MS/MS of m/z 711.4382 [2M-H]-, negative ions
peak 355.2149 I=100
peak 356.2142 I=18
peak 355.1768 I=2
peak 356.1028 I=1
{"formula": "C20H28N4O2", "precursor_ion": "C40H55N8O4-", "instrument": "Bruker timsTOF Pro 2", "collision_energy": "20/40/60 eV combined", "ccs": "273.4"}
